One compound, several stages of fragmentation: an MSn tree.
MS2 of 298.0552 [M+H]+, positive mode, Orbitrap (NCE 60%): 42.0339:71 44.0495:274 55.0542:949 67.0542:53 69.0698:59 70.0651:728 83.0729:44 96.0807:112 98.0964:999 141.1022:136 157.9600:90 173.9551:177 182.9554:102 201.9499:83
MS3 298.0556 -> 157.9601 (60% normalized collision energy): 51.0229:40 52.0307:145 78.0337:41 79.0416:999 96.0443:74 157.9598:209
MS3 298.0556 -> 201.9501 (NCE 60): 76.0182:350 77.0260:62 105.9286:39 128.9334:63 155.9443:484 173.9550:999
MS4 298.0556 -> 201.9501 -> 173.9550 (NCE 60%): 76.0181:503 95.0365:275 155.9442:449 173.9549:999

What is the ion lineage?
C12H17BrN3O+ -(C7H12N2O)-> C5H5BrN+
Candidate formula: C12H16BrN3O
Write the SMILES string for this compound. CN1CCC(NC(=O)c2ncccc2Br)CC1
